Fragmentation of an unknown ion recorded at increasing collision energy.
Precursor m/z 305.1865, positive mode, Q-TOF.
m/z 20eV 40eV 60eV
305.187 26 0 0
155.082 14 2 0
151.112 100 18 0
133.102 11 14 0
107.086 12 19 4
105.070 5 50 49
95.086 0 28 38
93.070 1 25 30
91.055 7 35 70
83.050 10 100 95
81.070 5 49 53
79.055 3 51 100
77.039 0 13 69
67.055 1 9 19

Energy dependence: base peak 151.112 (C10H15O+) at low CE -> 79.055 (C6H7+) at high CE.
Q: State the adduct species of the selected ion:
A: [M+H]+
Q: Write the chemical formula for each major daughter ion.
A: 155.082 C7H11N2O2+, 151.112 C10H15O+, 133.102 C10H13+, 107.086 C8H11+, 105.070 C8H9+, 95.086 C7H11+, 93.070 C7H9+, 91.055 C7H7+
Q: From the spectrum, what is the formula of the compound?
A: C17H24N2O3
Q: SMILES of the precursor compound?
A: O1CCC2C(NCc3noc4c3COCC4)C3(CCCC3)C12
